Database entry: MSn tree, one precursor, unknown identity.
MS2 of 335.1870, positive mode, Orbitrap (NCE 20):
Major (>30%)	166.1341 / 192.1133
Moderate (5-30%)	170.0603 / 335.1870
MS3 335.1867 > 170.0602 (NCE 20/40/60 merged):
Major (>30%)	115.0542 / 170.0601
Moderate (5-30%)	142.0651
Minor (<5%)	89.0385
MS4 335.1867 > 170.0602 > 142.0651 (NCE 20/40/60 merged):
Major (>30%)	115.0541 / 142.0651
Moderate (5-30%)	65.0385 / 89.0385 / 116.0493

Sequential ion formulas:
C20H23N4O+ -(C9H15N3)-> C11H8NO+ -(CO)-> C10H8N+
ADDUCT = [M+H]+
FORMULA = C20H22N4O
SMILES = O=C(c1ccc(-c2ccccc2)[nH]1)N1CCC(Cc2ncc[nH]2)CC1
NAME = 4-[(1H-imidazol-2-yl)methyl]-1-(5-phenyl-1H-pyrrole-2-carbonyl)piperidine
